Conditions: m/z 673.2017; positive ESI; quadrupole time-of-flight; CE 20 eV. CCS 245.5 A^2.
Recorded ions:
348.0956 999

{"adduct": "[2M+Na]+", "neutral_mass": "325.1060", "formula": "C15H17F2N3OS"}
